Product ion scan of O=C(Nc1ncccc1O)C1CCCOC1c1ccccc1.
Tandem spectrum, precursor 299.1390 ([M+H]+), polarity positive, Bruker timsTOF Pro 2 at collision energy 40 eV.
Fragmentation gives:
[91.055,7] (C7H7+),
[94.030,24] (C5H4NO+),
[111.056,12] (C5H7N2O+),
[115.055,3] (C9H7+),
[117.071,10] (C9H9+),
[137.035,100] (C6H5N2O2+),
[143.086,3] (C11H11+),
[199.087,7]
